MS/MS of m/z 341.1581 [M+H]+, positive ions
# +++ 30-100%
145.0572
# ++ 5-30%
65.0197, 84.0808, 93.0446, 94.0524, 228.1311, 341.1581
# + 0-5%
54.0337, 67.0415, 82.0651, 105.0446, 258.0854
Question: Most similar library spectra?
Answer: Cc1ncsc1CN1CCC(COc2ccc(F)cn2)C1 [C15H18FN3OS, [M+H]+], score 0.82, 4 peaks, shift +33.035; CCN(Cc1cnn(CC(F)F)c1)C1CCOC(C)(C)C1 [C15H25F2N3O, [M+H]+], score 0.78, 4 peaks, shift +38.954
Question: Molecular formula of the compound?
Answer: C16H19F3N4O
Question: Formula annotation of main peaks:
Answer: 228.1311 C11H16F2N3+, 145.0572 C6H7F2N2+, 94.0524 C5H6N2+, 93.0446 C5H5N2+, 84.0808 C5H10N+, 67.0415 C4H5N+, 65.0197 C2H3F2+, 54.0337 C3H4N+
Question: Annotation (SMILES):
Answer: Fc1cccnc1OC1CCN(Cc2cnn(CC(F)F)c2)CC1
Question: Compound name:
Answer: 2-[(1-{[1-(2,2-difluoroethyl)-1H-pyrazol-4-yl]methyl}piperidin-4-yl)oxy]-3-fluoropyridine
Question: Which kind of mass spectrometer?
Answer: Orbitrap ID-X, MSn scans merged into one pseudo-MS2
Question: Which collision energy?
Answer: NCE 20/30/40/60 merged
